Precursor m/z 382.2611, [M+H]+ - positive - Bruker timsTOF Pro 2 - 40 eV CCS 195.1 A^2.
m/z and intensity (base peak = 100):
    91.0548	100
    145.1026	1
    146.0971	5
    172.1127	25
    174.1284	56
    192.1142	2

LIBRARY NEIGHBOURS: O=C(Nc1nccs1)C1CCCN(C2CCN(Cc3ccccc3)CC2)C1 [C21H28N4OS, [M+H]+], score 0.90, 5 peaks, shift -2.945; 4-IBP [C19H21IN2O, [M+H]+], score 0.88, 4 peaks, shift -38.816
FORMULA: C22H31N5O
FRAGMENTS: 174.1284 C12H16N+, 172.1127 C12H14N+, 91.0548 C7H7+
SMILES: CCn1cc(C2NC(=O)CCC2NC2CCN(Cc3ccccc3)CC2)cn1
